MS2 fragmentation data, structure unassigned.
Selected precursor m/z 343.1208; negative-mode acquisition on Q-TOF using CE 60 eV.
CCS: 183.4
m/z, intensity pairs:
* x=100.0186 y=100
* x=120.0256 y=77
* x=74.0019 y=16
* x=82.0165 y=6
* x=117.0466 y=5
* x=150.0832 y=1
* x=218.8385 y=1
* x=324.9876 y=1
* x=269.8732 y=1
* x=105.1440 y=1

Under [M-H]-, neutral M equals 343.1208 + 1.0073 = 344.1281 Da.
Taking C17H17FN4O3 from the 74 candidates at 10 ppm (-1.1 ppm error, RDBE 11).
Consistent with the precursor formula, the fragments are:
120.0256 C7H3FN-, loss of C10H13N3O3
100.0186 C7H2N-, loss of C10H14FN3O3
82.0165 C3H2N2O-, loss of C14H14FN2O2
Structural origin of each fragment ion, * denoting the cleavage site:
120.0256 *c1ccc(F)c(C#N)c1
100.0186 *c1ccc(*)c(C#N)c1
82.0165 *Oc1cnn(*)c1
The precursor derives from 3-cyano-N-[(3S,4S)-4-[(1-ethyl-1H-pyrazol-4-yl)oxy]oxolan-3-yl]-4-fluorobenzamide (C17H17FN4O3), SMILES CCn1cc(OC2COCC2NC(=O)c2ccc(F)c(C#N)c2)cn1.
